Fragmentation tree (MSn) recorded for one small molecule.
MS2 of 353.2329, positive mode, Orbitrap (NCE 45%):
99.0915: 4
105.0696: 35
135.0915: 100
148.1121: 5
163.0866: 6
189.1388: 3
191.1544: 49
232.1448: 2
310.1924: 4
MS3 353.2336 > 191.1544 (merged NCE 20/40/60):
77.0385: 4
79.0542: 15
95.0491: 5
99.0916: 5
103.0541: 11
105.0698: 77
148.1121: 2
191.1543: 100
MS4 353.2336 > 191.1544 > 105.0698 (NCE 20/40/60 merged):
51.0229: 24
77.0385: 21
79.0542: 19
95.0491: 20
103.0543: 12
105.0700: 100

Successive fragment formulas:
C21H29N4O+ -(C9H10N2O)-> C12H19N2+ -(C4H10N2)-> C8H9+
1. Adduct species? [M+H]+
2. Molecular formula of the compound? C21H28N4O
3. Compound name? 1-[4-(2-phenylethyl)piperazin-1-yl]-2-{4H,5H,6H,7H-pyrazolo[1,5-a]pyridin-3-yl}ethan-1-one
4. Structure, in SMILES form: O=C(Cc1cnn2c1CCCC2)N1CCN(CCc2ccccc2)CC1
